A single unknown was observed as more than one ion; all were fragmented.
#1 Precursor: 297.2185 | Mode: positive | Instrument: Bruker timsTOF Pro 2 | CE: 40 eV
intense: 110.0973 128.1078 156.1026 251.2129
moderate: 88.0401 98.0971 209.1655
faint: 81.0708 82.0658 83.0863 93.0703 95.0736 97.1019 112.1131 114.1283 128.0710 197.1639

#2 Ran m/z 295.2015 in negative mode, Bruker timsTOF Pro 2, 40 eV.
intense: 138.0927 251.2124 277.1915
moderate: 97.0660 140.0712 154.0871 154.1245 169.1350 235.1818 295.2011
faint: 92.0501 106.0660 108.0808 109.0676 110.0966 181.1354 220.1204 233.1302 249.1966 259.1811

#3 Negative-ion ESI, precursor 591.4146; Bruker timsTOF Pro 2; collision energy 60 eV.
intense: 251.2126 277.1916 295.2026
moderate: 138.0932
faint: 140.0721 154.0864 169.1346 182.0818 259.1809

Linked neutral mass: 296.2112 from 297.2185 as [M+H]+, 296.2088 from 295.2015 as [M-H]-, 296.2109 from 591.4146 as [2M-H]-
{"formula": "C16H28N2O3", "fragments": "from the [M+H]+ precursor, 251.2129 C15H27N2O+, 209.1655 C12H21N2O+, 156.1026 C8H14NO2+, 128.1078 C7H14NO+, 110.0973 C7H12N+", "smiles": "CC1CCCC(C(=O)O)N1CC(=O)NCC1CCCCC1"}
